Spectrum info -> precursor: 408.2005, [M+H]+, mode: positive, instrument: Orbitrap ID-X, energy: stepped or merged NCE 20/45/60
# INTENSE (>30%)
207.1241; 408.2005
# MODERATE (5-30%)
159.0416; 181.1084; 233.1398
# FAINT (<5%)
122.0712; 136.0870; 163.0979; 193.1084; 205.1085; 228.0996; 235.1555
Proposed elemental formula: C20H24F3N5O. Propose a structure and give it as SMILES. FC(F)(F)c1cccc(CN2CCN(c3nccc(N4CCOCC4)n3)CC2)c1. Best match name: 4-[2-(4-{[3-(trifluoromethyl)phenyl]methyl}piperazin-1-yl)pyrimidin-4-yl]morpholine.
